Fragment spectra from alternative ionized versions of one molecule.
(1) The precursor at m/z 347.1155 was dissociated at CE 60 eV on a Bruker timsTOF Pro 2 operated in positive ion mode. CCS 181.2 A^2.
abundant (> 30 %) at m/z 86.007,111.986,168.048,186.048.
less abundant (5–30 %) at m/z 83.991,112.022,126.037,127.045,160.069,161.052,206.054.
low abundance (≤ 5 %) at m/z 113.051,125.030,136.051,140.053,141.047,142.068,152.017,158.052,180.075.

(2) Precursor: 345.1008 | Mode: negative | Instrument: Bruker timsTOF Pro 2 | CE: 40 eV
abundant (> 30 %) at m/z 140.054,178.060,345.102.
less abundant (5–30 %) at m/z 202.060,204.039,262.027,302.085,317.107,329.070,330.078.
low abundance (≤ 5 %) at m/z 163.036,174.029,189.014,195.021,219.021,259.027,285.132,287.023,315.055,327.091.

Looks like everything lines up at 346.1082 from 347.1155 as [M+H]+, 346.1081 from 345.1008 as [M-H]- neutral.
1. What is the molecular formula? C14H17F3N4OS
2. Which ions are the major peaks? from the [M-H]- precursor, 330.078 C13H13F3N4OS-, 317.107 C13H16F3N4S-, 204.039 C7H5F3N3O-, 178.060 C6H7F3N3-, 140.054 C7H10NS-
3. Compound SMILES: Cc1c(C(F)(F)F)nn(C)c1NC(=O)c1csc(C(C)(C)C)n1
